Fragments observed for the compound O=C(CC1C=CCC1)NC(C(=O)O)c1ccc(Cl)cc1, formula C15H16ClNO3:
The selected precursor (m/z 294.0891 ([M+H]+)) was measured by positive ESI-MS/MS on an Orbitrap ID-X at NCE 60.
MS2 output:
{"peaks": [[67.0539,999,"C5H7+"],[141.0098,241,"C7H6ClO+"],[113.0149,221,"C6H6Cl+"],[81.0695,129,"C6H9+"],[95.0488,107,"C6H7O+"],[140.0259,82,"C7H7ClN+"],[169.0048,76,"C8H6ClO2+"],[79.0539,59,"C6H7+"]]}
